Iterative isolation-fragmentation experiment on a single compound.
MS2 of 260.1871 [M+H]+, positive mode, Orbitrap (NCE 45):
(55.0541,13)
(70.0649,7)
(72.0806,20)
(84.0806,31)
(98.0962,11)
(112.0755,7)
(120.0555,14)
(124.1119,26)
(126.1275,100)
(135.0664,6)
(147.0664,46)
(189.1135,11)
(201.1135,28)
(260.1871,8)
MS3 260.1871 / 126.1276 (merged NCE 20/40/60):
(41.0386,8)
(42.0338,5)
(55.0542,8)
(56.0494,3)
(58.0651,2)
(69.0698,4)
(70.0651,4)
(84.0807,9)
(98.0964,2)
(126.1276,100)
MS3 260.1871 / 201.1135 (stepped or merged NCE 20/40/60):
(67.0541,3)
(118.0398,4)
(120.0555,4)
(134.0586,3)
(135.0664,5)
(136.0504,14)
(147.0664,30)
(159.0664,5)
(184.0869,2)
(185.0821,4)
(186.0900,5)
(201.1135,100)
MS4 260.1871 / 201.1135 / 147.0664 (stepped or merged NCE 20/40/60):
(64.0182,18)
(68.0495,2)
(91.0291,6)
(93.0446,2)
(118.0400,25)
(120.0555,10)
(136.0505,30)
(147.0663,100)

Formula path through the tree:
C14H22N5+, minus C6H6N4 gives C8H16N+
C14H22N5+, minus C3H9N gives C11H13N4+, minus C4H6 gives C7H7N4+
Q: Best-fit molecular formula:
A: C14H21N5
Q: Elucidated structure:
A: C1CN(CCC)CC1CNc1nccc2[nH]cnc12
